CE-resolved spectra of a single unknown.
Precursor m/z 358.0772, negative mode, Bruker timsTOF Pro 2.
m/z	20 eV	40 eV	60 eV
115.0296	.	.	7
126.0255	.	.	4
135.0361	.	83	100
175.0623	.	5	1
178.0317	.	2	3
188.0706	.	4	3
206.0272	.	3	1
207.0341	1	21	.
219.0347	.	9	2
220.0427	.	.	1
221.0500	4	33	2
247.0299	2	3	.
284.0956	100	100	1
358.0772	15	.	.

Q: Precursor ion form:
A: [M-H]-
Q: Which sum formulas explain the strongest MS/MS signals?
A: 221.0500 C9H9N4OS-; 207.0341 C8H7N4OS-
Q: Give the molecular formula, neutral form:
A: C16H14FN5O2S
Q: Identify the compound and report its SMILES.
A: c1cc(F)ccc1NC(=O)CSc1nc2nc(C)c(C)nc2c(=O)[nH]1
